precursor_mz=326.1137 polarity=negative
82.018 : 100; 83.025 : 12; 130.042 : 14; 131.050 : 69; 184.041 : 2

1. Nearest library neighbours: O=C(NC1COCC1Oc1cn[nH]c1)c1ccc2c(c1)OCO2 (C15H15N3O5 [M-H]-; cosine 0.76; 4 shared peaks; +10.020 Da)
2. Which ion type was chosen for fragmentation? [M-H]-
3. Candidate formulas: C10H14FN9O3 (+1.9 ppm), C17H17N3O4 (-2.8 ppm), C15H16F3N3O2 (+4.6 ppm), C12H20ClF6N (+6.5 ppm), C12H17N5O6 (+9.5 ppm); 51 CHNOPSFCl formulas within 10 ppm
4. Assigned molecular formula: C17H17N3O4
5. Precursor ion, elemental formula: C17H16N3O4-
6. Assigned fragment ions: 131.050 C9H7O-, 83.025 C3H3N2O-, 82.018 C3H2N2O-
7. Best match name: 2-methyl-N-[(3S,4S)-4-(1H-pyrazol-4-yloxy)oxolan-3-yl]-1-benzofuran-3-carboxamide
8. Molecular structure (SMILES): Cc1oc2ccccc2c1C(=O)NC1COCC1Oc1cn[nH]c1
9. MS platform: Bruker timsTOF Pro 2
10. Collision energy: 60 eV
11. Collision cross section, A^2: 177.0
